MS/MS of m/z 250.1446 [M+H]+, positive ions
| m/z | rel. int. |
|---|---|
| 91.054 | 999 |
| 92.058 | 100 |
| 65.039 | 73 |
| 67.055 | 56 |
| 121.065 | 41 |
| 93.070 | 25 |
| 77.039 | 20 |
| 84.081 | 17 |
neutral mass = 249.1365
formula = C14H19NO3
diagnostic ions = 91.054 = benzyl/tropylium
smiles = COc1ccccc1CC(=O)NC1CCC(O)C1
instrument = Bruker timsTOF Pro 2
collision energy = 60 eV
ccs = 157.4
